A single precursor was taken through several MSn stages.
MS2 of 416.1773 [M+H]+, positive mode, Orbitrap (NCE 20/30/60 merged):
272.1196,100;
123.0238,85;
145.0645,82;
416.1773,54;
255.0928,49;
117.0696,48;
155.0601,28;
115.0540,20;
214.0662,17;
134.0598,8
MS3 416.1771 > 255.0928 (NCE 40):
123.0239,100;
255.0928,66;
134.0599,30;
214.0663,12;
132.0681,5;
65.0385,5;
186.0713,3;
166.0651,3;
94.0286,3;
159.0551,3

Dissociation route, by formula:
C25H23FN3O2+ -(C10H11NO)-> C15H12FN2O+
FORMULA	C25H22FN3O2
SMILES	CC(=NNC(=O)C1CC1c1ccccc1)c1cccc(NC(=O)c2ccccc2F)c1
